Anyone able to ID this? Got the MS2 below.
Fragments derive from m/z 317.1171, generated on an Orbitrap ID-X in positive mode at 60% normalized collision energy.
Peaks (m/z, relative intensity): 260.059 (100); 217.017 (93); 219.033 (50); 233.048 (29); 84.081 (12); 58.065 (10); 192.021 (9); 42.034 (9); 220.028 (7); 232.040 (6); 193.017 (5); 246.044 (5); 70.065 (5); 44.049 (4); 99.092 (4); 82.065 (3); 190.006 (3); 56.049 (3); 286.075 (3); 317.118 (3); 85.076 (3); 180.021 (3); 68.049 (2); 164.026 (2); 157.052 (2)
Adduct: [M+H]+
Formula: C16H17ClN4O
Rdbe: 10
Smiles: Cc1nc(N2CCN(C)CC2)c2oc3ccc(Cl)cc3c2n1
Name: H4 Receptor antagonist 1
